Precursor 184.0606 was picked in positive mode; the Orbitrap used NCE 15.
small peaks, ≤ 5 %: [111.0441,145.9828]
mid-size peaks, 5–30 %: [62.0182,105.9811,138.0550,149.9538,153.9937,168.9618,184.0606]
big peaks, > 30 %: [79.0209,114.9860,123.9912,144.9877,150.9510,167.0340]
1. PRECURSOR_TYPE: [M+H]+
2. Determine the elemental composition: C8H9NO4
3. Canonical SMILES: NC(C(=O)O)c1cc(O)cc(O)c1
4. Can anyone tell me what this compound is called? 3,5-Dihydroxyphenylglycine
